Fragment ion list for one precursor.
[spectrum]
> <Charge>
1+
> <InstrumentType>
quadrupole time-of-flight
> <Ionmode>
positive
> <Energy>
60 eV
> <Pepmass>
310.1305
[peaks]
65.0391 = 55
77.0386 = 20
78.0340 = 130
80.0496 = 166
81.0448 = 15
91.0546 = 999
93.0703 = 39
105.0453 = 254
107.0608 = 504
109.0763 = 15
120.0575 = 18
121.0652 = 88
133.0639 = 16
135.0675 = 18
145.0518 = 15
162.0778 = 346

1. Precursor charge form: [M+H]+
2. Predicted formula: C16H15N5O2
3. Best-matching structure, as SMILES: c1(OC)ccccc1CC(=O)Nc1nnc(-c2ccccn2)[nH]1
